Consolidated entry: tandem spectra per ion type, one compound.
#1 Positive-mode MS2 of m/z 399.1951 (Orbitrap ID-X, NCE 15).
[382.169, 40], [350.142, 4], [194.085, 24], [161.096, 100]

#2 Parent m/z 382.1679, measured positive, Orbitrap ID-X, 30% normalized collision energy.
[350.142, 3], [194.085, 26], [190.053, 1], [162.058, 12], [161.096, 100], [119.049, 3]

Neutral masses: 381.1613 from 399.1951 as [M+NH4]+; 381.1606 from 382.1679 as [M+H]+.
Formula	C19H27NO5S
Fragments	from the [M+NH4]+ precursor, 382.169 C19H28NO5S+, 350.142 C18H24NO4S+, 194.085 C7H16NO3S+, 161.096 C11H13O+
Smiles	COCCN(C(=O)C1CC(C)(C)Oc2ccccc21)C1CCS(=O)(=O)C1
